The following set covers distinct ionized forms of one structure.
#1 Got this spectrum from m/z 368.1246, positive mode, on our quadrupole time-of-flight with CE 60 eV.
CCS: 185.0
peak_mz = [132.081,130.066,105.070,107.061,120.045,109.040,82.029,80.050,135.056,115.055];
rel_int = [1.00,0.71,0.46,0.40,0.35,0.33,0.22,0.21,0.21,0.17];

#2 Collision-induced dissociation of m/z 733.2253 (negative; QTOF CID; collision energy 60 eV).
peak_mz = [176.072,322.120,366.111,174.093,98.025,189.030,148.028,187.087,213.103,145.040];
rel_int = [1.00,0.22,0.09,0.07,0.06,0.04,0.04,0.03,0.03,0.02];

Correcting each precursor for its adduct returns 367.1173 from 368.1246 as [M+H]+, 367.1163 from 733.2253 as [2M-H]-.
Q: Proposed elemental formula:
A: C19H17N3O5
Q: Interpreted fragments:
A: from the [2M-H]- precursor, 366.111 C19H16N3O5-; 322.120 C18H16N3O3-; 176.072 C10H10NO2-; 174.093 C11H12NO-; 98.025 C4H4NO2-
Q: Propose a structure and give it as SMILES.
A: O=C(O)C1Cc2ccccc2CN1C(=O)CCc1nc(-c2ccoc2)no1
